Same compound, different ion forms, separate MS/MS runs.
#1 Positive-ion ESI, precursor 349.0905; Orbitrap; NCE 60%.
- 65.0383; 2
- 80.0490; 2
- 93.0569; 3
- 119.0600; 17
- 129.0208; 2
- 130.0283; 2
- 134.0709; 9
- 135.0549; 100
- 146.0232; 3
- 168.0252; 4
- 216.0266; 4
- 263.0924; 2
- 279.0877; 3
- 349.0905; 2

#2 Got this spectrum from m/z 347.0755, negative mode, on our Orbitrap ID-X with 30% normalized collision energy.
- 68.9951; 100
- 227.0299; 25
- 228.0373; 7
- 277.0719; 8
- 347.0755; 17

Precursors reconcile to 348.0832 from 349.0905 as [M+H]+, 348.0828 from 347.0755 as [M-H]-.
Formula	C16H11F3N4O2
Fragments	from the [M+H]+ precursor, 168.0252 C8H4F2NO+; 134.0709 C7H8N3+; 119.0600 C7H7N2+
Smiles	Cc1ccc(-c2noc(-c3ccccc3NC(=O)C(F)(F)F)n2)cn1
